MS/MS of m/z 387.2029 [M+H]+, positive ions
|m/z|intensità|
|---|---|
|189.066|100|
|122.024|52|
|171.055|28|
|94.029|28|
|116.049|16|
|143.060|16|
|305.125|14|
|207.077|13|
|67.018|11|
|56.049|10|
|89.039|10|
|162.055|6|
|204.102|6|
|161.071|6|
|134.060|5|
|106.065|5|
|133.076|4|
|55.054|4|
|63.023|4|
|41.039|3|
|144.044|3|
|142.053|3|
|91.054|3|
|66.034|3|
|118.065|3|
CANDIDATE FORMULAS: C12H28ClFN8O3 (-0.2 ppm), C20H26N4O4 (+0.6 ppm), C16H31FO9 (+1.1 ppm), C16H30F3N2O3P (+2.6 ppm), C13H23FN10O3 (+4.6 ppm); 39 CHNOPSFCl formulas within 5 ppm
FORMULA: C20H26N4O4
FRAGMENTS: 305.125 C14H17N4O4+, 207.077 C10H11N2O3+, 189.066 C10H9N2O2+, 171.055 C10H7N2O+, 143.060 C9H7N2+, 122.024 C6H4NO2+, 116.049 C8H6N+, 94.029 C5H4NO+
GROUPS: amide, alcohol, pyridine, pyrrolidine
SMILES: CCc1nnc(C2CC(O)CN2C(=O)c2ccnc(OC3CCCCC3)c2)o1
INSTRUMENT: Orbitrap ID-X, MSn scans merged into one pseudo-MS2
COLLISION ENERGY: stepped or merged NCE 20/30/40/60
